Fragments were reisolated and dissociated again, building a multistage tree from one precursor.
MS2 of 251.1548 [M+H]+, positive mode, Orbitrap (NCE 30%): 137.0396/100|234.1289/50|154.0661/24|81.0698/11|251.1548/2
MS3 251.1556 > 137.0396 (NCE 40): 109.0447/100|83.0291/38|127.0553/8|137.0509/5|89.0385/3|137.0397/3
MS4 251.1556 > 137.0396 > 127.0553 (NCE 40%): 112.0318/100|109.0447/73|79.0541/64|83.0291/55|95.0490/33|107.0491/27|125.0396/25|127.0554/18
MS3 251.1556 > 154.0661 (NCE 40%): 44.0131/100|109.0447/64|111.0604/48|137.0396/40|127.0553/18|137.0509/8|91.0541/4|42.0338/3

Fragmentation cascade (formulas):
C14H20FN2O+ -(C6H14N2)-> C8H6FO+
C14H20FN2O+ -(C6H11N)-> C8H9FNO+
FORMULA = C14H19FN2O
SMILES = Cc1cc(F)cc(C(=O)NC2CCCC2CN)c1
